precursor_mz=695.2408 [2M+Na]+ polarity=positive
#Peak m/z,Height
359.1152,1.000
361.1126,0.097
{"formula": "C15H20N4O3S", "precursor_ion": "C30H40N8NaO6S2+", "instrument": "Bruker timsTOF Pro 2", "collision_energy": "20 eV", "ccs": "254.2"}
